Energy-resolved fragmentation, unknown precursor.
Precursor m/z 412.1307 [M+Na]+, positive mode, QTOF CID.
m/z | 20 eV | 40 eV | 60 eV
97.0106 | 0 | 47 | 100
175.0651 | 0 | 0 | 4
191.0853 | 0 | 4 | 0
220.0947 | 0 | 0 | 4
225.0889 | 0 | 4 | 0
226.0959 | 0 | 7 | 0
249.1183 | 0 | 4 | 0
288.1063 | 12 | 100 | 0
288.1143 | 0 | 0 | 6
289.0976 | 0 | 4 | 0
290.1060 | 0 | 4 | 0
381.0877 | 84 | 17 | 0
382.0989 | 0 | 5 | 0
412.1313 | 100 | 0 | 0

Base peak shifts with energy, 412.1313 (C19H23N3NaO4S+) first, then 97.0106 (C5H5S+) at the top of the ramp.
Peak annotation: 381.0877 C18H18N2NaO4S+, 288.1063 C16H18NO2S+, 97.0106 C5H5S+. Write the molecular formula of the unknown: C19H23N3O4S. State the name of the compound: 1-{2-[6,7-dimethoxy-1-(thiophen-2-yl)-1,2,3,4-tetrahydroisoquinolin-2-yl]acetyl}-3-methylurea. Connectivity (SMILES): CNC(=O)NC(=O)CN1CCc2cc(OC)c(OC)cc2C1c1cccs1.
